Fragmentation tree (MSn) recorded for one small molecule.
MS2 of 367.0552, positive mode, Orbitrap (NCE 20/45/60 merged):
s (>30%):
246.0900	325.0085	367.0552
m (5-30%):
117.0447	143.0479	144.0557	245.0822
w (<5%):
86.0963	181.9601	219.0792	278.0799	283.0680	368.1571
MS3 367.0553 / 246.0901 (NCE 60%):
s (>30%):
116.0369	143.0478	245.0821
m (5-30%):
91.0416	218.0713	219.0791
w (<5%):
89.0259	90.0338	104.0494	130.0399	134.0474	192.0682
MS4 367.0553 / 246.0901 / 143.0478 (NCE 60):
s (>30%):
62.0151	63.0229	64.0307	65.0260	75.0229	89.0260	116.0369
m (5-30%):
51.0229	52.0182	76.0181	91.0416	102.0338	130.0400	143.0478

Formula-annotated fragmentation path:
C18H16BrN4+, minus C3H6Br gives C15H10N4+
{"adduct": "[M+H]+", "formula": "C18H15BrN4", "smiles": "c1(-c2ccc(Br)cc2)nc2nc3ccccc3nc2n1CCC"}
